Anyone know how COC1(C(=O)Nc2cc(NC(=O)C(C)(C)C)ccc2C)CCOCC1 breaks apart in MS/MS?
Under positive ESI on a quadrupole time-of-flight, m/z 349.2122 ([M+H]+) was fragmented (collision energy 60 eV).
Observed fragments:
peak_mz   RA        assignment
=============================
85.066    0.81      C5H9O+
106.065   0.64      C7H8N+
132.068   0.37      C8H8N2+
135.092   0.66      C8H11N2+
143.061   0.62      C9H7N2+
157.077   0.65      C10H9N2+
158.092   0.47
159.093   0.49      C10H11N2+
160.063   0.58      C9H8N2O+
161.071   1.00      C9H9N2O+
173.071   0.49      C10H9N2O+
174.079   0.79      C10H10N2O+
175.087   0.84      C10H11N2O+
187.087   0.46      C11H11N2O+
188.095   0.37      C11H12N2O+
199.087   0.38      C12H11N2O+
Collision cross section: 192.9
